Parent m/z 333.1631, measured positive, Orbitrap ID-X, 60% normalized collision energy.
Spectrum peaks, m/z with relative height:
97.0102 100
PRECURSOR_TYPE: [M+H]+. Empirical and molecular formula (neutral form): C18H24N2O2S. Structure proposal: c1csc(COc2ccc(CNCCN3CCOCC3)cc2)c1.
